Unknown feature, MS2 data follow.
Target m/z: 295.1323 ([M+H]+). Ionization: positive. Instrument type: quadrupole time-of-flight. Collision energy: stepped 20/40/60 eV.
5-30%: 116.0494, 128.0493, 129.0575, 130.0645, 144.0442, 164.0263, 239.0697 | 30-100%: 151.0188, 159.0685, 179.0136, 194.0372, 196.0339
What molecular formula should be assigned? C14H19ClN4O
Structural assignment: COc1ccc(Cl)c(-n2cc(CNC(C)(C)C)nn2)c1
